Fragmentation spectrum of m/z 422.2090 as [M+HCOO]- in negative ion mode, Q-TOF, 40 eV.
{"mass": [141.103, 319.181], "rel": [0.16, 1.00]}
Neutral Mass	377.2103
Candidate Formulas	C23H27N3O2 (+1.2 ppm), C15H31F4N3OS (-4.2 ppm), C15H32ClN7S (-5.4 ppm); 44 CHNOPSFCl formulas within 10 ppm
Formula	C23H27N3O2
Fragments	319.181 C21H23N2O-, 141.103 C7H13N2O-
Smiles	CNC(=O)NC(C)(C)C(=O)NCC1CC2c3ccccc3C1c1ccccc12
